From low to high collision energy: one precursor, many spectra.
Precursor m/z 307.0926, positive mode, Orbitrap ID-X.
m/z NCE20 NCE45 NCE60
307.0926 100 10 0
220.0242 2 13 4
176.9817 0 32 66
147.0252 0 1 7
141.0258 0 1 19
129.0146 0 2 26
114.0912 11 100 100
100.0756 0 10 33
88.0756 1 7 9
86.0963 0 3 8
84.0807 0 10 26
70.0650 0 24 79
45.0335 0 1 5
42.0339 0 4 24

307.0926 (C12H17F2N2O3S+) dominates at low energy and 114.0912 (C6H12NO+) at high energy.
What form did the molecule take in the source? [M+H]+
MolecularFormula: C12H16F2N2O3S
SMILES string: O=S(=O)(NCCN1CCOCC1)c1c(F)cccc1F
Proposed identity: 2,6-difluoro-N-[2-(4-morpholinyl)ethyl]benzenesulfonamide
